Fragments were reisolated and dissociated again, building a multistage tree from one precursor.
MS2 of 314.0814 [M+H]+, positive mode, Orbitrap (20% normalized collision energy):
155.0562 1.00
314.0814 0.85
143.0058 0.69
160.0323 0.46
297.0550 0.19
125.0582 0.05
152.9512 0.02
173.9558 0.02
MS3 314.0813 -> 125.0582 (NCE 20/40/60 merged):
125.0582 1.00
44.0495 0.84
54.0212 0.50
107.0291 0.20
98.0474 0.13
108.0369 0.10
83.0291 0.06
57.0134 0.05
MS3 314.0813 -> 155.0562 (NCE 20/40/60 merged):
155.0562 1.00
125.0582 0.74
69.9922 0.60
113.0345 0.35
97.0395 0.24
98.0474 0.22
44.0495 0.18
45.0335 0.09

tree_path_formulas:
C12H14ClFN5O2+ -(C7H7ClFN)-> C5H7N4O2+
formula	C12H13ClFN5O2
smiles	Nc1nonc1C(=O)NCCNCc1c(F)cccc1Cl
